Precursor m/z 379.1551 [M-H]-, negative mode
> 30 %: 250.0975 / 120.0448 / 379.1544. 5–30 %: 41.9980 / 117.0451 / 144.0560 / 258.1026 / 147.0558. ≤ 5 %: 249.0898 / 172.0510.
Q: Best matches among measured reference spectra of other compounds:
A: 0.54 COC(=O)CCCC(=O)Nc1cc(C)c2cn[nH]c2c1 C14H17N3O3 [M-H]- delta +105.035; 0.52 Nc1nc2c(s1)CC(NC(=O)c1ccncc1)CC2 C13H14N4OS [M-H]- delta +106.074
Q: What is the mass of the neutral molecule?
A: 380.1637
Q: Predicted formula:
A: C24H20N4O
Q: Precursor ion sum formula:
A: C24H19N4O-
Q: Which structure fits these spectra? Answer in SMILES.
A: O=C(NC(Cc1c[nH]c2ccccc12)c1nc2ccccc2[nH]1)c1ccccc1
Q: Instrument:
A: Orbitrap ID-X
Q: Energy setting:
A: stepped or merged NCE 20/30/60
